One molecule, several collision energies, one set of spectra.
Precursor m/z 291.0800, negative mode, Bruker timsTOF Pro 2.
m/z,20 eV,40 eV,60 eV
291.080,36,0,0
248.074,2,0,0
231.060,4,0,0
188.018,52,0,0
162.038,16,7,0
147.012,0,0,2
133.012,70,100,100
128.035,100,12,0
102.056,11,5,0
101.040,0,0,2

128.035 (C5H6NO3-) rules the low-energy spectrum, and 133.012 (C8H5S-) rules the high-energy one.
How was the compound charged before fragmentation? [M-H]-
Product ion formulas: 188.018 C10H6NOS-; 162.038 C9H8NS-; 133.012 C8H5S-; 128.035 C5H6NO3-; 102.056 C4H8NO2-
Give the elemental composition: C14H16N2O3S
What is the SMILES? O=C(NCc1cc2ccccc2s1)NC1COCC1O
